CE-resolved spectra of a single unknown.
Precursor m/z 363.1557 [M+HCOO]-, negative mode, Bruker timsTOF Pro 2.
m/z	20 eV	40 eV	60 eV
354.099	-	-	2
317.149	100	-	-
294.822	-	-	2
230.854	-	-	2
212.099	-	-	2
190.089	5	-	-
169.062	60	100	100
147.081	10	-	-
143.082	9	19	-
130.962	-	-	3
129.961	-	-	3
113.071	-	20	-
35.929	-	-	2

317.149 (C17H21N2O4-) dominates at low energy and 169.062 (C7H9N2O3-) at high energy.
Which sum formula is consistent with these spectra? C17H22N2O4
Structure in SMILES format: COc1ccc2c(c1)C(C(=O)N1CCOC(C)C1C(N)=O)CC2
Which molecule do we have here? (2R,3S)-4-(6-methoxy-2,3-dihydro-1H-indene-1-carbonyl)-2-methylmorpholine-3-carboxamide
